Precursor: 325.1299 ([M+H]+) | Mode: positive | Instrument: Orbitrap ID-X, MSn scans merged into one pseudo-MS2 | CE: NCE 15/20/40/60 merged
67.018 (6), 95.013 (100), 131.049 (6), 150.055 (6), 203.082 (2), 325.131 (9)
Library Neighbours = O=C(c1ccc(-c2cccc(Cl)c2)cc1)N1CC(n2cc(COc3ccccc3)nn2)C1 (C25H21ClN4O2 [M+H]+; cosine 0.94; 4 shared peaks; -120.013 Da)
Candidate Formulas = C14H25FO3S2 (-0.9 ppm), C17H16N4O3 (+1.2 ppm), C10H22ClN6O2P (-1.3 ppm), C14H20ClF3N2O (+3.1 ppm); 23 CHNOPSFCl formulas within 5 ppm
Formula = C17H16N4O3
Fragments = 150.055 C8H8NO2+, 95.013 C5H3O2+, 67.018 C4H3O+
Rdbe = 12
Smiles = O=C(c1ccoc1)N1CC(n2cc(COc3ccccc3)nn2)C1
